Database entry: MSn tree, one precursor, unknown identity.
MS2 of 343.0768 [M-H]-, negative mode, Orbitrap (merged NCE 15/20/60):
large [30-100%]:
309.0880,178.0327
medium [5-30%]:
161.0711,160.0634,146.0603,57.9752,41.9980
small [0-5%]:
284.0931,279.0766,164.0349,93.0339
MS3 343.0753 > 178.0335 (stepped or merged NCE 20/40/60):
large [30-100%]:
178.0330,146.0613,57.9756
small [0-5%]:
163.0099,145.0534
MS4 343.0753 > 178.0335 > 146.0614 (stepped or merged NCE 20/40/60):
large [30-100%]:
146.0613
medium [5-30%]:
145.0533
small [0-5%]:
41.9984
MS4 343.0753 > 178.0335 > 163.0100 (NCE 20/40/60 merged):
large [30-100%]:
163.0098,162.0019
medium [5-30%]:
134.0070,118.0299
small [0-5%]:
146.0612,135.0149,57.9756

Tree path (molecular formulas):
C17H15N2O4S- -(C8H7NO3)-> C9H8NOS- -(S)-> C9H8NO-
C17H15N2O4S- -(C8H7NO3)-> C9H8NOS- -(CH3)-> C8H5NOS-
From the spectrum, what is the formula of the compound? C17H16N2O4S. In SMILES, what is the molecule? Cc1cc(C)c(O)c(NC(=S)NC(=O)c2ccc3c(c2)OCO3)c1.
